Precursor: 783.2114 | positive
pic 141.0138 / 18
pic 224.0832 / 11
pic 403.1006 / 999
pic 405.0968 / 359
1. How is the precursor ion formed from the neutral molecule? [2M+Na]+
2. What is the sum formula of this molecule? C19H19ClF2N2O2
3. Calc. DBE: 10
4. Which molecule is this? N-[(3-chlorophenyl)methyl]-4-[(2,4-difluorophenyl)formamido]-N-methylbutanamide
5. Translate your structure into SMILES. CN(Cc1cccc(Cl)c1)C(=O)CCCNC(=O)c1ccc(F)cc1F
6. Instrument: Bruker timsTOF Pro 2
7. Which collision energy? 60 eV
8. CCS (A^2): 265.7
